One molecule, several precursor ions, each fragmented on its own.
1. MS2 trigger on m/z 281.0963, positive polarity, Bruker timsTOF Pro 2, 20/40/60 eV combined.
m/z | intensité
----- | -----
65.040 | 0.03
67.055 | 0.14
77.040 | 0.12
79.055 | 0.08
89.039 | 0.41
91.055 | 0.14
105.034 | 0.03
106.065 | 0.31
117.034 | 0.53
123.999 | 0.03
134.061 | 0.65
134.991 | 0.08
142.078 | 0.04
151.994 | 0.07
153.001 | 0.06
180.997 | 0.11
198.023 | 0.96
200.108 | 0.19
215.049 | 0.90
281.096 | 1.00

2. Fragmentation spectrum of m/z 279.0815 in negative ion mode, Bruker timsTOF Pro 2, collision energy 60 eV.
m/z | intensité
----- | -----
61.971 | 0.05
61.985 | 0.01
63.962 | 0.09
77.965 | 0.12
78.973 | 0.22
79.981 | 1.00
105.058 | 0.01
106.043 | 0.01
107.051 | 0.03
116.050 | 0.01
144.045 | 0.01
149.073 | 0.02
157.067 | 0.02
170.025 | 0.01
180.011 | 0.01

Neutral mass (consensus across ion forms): 280.0890 from 281.0963 as [M+H]+, 280.0888 from 279.0815 as [M-H]-
Q: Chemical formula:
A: C13H16N2O3S
Q: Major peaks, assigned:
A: from the [M-H]- precursor, 79.981 H2NO2S-; 78.973 HNO2S-; 77.965 NO2S-; 63.962 O2S-; 61.971 NOS-
Q: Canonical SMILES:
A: Cc1ccc(S(N)(=O)=O)c(C(=O)NC2CC=CC2)c1
